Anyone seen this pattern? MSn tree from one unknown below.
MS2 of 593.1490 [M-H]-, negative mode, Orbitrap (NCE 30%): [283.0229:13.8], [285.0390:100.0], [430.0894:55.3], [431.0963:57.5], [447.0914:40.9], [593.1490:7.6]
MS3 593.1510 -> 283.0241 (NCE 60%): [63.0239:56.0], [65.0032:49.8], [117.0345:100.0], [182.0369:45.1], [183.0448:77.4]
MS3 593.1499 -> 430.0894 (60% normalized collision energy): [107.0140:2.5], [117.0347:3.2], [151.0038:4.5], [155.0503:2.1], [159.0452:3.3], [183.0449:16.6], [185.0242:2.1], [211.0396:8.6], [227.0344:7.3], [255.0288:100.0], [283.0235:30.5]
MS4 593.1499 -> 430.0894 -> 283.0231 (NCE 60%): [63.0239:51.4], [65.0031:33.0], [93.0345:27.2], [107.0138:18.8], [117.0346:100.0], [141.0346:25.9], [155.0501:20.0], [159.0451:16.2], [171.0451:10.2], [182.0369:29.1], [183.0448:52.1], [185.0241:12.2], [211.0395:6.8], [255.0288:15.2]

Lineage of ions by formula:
C27H29O15- -(C12H22O9)-> C15H7O6-
C27H29O15- -(C6H11O5)-> C21H18O10- -(C6H11O4)-> C15H7O6-
Q: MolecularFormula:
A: C27H30O15
Q: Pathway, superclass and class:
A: Shikimates and Phenylpropanoids > Flavonoids > Flavonols
Q: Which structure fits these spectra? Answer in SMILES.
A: CC1OC(Oc2cc(O)c3c(=O)c(OC4OC(CO)C(O)C(O)C4O)c(-c4ccc(O)cc4)oc3c2)C(O)C(O)C1O
Q: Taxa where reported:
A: Vicia faba, Arabidopsis thaliana, Sinocrassula indica and 8 more
